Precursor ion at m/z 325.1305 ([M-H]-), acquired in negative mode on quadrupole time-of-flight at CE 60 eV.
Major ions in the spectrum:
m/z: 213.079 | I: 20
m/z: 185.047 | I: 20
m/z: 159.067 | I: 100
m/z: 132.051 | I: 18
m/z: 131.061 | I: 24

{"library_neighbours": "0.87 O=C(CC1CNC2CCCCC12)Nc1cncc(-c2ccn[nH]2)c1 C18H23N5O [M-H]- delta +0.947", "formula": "C17H18N4O3", "fragments": "213.079 C11H9N4O-, 185.047 C9H5N4O-, 159.067 C8H7N4-", "smiles": "O=C(O)C1(C(=O)Nc2cccc(-c3nnc[nH]3)c2)CC2(CCC2)C1"}
